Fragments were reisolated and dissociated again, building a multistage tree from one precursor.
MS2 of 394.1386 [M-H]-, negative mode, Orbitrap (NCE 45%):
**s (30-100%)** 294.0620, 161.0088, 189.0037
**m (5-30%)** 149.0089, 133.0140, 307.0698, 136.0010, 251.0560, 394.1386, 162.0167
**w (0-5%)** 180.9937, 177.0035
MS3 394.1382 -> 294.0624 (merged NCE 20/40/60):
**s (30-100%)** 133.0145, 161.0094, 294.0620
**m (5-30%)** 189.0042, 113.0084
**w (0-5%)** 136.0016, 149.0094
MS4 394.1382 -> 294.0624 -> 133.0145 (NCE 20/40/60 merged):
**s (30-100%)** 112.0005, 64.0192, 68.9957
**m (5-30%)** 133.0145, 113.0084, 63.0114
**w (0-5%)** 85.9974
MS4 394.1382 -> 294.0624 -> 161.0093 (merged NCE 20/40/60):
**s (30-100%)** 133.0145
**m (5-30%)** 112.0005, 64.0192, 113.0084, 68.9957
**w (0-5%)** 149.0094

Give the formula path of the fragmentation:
C19H19F3N3O3- -(C5H10NO)-> C14H9F3N2O2- -(C9H7NO2)-> C5H2F3N-
C19H19F3N3O3- -(C5H10NO)-> C14H9F3N2O2- -(C8H7NO)-> C6H2F3NO-
1. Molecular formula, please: C19H20F3N3O3
2. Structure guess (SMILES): O=C(NC(CN1CCOCC1)c1ccccc1)c1cc(C(F)(F)F)c[nH]c1=O
